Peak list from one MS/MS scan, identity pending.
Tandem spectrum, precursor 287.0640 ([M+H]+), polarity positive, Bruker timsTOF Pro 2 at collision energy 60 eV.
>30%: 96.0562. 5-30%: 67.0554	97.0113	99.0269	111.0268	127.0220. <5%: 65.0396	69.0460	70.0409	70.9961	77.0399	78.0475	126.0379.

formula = C10H14N4O2S2
smiles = Cc1cc(S(=O)(=O)NC(C)c2nc[nH]n2)sc1C
name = 4,5-dimethyl-N-[1-(1H-1,2,4-triazol-3-yl)ethyl]thiophene-2-sulfonamide
